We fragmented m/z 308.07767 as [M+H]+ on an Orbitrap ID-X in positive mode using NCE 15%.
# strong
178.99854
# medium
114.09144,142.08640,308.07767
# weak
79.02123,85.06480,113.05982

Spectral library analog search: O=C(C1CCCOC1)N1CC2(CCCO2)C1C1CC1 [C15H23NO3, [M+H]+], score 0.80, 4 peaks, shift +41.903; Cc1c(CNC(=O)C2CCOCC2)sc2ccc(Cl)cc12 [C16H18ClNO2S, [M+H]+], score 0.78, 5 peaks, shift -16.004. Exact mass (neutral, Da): 307.0701. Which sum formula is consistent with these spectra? C15H17NO2S2. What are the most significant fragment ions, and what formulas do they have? 178.99854 C9H7S2+, 142.08640 C7H12NO2+, 114.09144 C6H12NO+. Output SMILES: O=C(NCc1cc(-c2ccsc2)cs1)C1CCOCC1.
